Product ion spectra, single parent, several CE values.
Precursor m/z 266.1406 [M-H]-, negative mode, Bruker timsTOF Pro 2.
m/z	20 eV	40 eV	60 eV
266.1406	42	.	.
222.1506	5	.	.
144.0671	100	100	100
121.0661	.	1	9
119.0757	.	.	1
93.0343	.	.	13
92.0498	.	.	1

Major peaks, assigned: 144.0671 C6H10NO3-; 93.0343 C6H5O-. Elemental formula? C14H21NO4. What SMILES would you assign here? O=C(CC1=CCCCC1)NC1(C(=O)O)CCOCC1.
